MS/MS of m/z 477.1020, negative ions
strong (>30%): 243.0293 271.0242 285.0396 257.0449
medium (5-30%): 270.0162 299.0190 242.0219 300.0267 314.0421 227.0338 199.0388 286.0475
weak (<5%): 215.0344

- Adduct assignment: [M-H]-
- What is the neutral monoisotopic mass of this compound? 478.1111
- Formulas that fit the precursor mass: C16H31O10PS2 (-0.7 ppm), C17H23ClN4O10 (-2.1 ppm), C35H14N2O (-2.8 ppm), C22H22O12 (-3.9 ppm), C19H24F6O3S2 (+4.5 ppm); 223 CHNOPSFCl formulas within 5 ppm
- Assigned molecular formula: C22H22O12
- Main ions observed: 314.0421 C16H10O7-, 300.0267 C15H8O7-, 299.0190 C15H7O7-, 286.0475 C15H10O6-, 285.0396 C15H9O6-, 271.0242 C14H7O6-, 270.0162 C14H6O6-, 257.0449 C14H9O5-
- Molecule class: Flavonoid glycosides
- Biosynthesis-based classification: Shikimates and Phenylpropanoids / Flavonoids
- Which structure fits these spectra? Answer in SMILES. COc1cc(-c2oc3cc(O)cc(O)c3c(=O)c2OC2OC(CO)C(O)C(O)C2O)ccc1O
- Annotated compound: isorhamnetin-3-O-glucoside
- Which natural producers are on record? Ginkgo biloba, Brassica rapa, Anthyllis onobrychoides, among others
- MS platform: Orbitrap ID-X
- Collision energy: NCE 60%
